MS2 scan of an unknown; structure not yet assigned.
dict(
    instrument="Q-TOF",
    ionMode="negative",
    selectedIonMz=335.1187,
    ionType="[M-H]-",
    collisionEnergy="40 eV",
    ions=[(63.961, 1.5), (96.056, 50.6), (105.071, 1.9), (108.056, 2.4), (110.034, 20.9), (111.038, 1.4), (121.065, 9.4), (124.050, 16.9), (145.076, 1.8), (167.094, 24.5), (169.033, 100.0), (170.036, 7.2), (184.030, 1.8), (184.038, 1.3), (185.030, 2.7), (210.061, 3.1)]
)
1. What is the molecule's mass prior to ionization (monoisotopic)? 336.1256
2. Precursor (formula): C15H19N4O3S-
3. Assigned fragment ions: 169.033 C8H9O2S-, 167.094 C7H11N4O-, 96.056 C4H6N3-
4. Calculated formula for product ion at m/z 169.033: C8H9O2S-
5. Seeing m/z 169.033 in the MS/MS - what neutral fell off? C7H10N4O
6. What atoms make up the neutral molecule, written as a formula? C15H20N4O3S
7. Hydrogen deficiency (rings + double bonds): 8
8. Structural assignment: O1CCN(S(=O)(=O)c2ccccc2CC)CC1c1nc(C)n[nH]1
